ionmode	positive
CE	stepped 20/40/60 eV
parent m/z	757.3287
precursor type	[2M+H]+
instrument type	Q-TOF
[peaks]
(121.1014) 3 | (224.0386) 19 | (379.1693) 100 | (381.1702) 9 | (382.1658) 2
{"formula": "C19H26N2O4S", "fragments": "224.0386 C10H10NO3S+; 121.1014 C9H13+", "smiles": "C=CCNS(=O)(=O)c1cccc(C(=O)N2CCC(C3CCCO3)CC2)c1"}
